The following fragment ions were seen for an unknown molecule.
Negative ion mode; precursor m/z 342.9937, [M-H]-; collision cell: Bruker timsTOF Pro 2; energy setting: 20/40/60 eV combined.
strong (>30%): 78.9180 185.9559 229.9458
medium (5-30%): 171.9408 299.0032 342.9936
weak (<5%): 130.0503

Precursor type [M-H]-; M(neutral) = 342.9937 + 1.0073 = 344.0010 Da.
The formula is C12H13BrN2O5 (+0.6 ppm, RDBE 7).
Fragment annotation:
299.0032 C11H12BrN2O3-, loss of carbon dioxide (CO2)
185.9559 C6H5BrNO-, loss of C6H7NO4
171.9408 C5H3BrNO-, loss of C7H9NO4
130.0503 C5H8NO3-, loss of C7H4BrNO2
78.9180 Br-, loss of C12H12N2O5; bromide
Answer: C12H13BrN2O5, n1(CC(=O)N2CCOCC2C(=O)O)cc(Br)ccc1=O
